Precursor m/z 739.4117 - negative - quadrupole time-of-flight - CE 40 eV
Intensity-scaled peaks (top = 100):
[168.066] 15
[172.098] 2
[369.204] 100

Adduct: [2M-H]-
Formula: C18H30N2O6
Rdbe: 5
Smiles: CCOC(=O)C1(COC)CCN(C(=O)NC2CCC(C(=O)O)CC2)CC1
